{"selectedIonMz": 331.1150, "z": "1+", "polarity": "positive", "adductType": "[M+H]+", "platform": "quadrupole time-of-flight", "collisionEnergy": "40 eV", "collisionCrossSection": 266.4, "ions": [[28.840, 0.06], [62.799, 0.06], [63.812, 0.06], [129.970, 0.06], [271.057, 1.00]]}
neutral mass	330.1072
candidate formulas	C14H22N2O3S2 (+1.6 ppm), C9H17F3N6O2S (-2.6 ppm), C12H24FO5PS (+3.4 ppm), C17H13F3N4 (-4.6 ppm); 70 CHNOPSFCl formulas within 10 ppm
formula	C14H22N2O3S2
smiles	CC(C)(O)CSc1ccc(S(=O)(=O)N2CCCCC2)cn1
name	2-methyl-1-{[5-(piperidine-1-sulfonyl)pyridin-2-yl]sulfanyl}propan-2-ol
